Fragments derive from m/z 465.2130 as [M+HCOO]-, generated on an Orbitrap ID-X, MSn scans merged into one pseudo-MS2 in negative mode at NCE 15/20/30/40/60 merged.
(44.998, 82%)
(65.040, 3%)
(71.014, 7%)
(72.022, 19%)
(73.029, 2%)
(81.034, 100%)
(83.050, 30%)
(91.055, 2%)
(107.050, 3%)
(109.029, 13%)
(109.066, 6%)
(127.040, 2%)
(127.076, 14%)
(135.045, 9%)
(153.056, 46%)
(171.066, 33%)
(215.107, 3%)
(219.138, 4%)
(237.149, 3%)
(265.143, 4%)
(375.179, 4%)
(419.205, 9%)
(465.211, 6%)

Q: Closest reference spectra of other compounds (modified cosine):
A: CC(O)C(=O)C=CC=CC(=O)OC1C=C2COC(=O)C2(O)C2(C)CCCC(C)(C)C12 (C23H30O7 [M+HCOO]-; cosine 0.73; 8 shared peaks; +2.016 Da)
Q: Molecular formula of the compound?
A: C23H32O7
Q: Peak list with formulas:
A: 171.066 C8H11O4-; 153.056 C8H9O3-; 83.050 C5H7O-; 81.034 C5H5O-; 44.998 CHO2-
Q: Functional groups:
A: ester, lactone, alcohol
Q: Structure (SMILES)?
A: CC(O)C(O)C=CC=CC(=O)OC1C=C2COC(=O)C2(O)C2(C)CCCC(C)(C)C12
Q: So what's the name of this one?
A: threo-6'-Hydroxyustusolate C
Q: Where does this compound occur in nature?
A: Aspergillus ustus, Aspergillus insuetus and 1 more
